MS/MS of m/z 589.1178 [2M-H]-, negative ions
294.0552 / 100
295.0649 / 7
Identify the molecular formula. C12H13N3O4S. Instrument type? Bruker timsTOF Pro 2. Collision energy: 20 eV. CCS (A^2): 221.3.
